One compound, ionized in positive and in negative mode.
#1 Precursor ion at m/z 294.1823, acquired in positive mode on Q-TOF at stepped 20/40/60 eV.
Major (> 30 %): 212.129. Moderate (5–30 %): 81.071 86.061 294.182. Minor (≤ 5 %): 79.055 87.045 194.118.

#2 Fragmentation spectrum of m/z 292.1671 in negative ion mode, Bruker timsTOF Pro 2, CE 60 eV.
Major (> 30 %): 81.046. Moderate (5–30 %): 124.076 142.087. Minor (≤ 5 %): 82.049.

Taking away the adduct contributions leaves 293.1750 from 294.1823 as [M+H]+, 293.1744 from 292.1671 as [M-H]-.
1. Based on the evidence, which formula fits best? C15H23N3O3
2. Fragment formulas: from the [M-H]- precursor, 142.087 C7H12NO2-; 124.076 C7H10NO-; 81.046 C4H5N2-
3. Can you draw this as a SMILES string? Cc1nccn1CCCC(=O)NC1CCC(C(=O)O)CC1
